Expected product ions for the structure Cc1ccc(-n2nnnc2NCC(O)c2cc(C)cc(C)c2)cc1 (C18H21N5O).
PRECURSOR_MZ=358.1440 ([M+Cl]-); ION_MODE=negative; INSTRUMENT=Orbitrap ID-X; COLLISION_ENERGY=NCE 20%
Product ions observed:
strong (>30%): 174.078 [C8H8N5-] 322.167 [C18H20N5O-]
medium (5-30%): 42.009
